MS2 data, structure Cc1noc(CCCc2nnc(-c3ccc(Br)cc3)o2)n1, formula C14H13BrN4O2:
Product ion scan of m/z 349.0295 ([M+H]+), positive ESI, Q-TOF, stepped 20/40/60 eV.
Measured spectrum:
# above 30% of base peak
111.0558 154.9496 182.9463 250.9819 349.0299
# 5-30%
144.0689 181.9604 196.9713 207.9761 238.9821 264.9979 292.9926
CCS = 175.0
